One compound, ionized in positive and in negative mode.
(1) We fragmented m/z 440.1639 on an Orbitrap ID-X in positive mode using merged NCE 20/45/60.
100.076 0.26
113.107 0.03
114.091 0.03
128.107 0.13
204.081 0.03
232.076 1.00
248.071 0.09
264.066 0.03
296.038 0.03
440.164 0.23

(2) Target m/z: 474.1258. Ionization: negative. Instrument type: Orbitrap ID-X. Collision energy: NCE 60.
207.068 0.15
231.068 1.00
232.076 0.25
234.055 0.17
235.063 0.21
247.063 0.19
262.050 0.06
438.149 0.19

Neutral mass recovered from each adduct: 439.1566 from 440.1639 as [M+H]+, 439.1564 from 474.1258 as [M+Cl]-.
{"formula": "C23H25N3O4S", "fragments": "from the [M+Cl]- precursor, 438.149 C23H24N3O4S-", "smiles": "O=c1[nH]c2c(c3ccccc13)Cc1cc(S(=O)(=O)NCCCN3CCOCC3)ccc1-2"}
